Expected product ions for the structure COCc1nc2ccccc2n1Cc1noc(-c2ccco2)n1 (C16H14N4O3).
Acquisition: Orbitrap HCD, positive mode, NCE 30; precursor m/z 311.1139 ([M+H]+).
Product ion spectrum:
311.114=93
279.088=128
225.066=24
211.086=28
186.066=63
95.013=999
81.033=45
